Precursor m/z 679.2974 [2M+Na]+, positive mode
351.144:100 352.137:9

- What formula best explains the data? C17H20N4O3
- Which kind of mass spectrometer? Bruker timsTOF Pro 2
- Which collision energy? 20 eV
- Collision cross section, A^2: 249.9
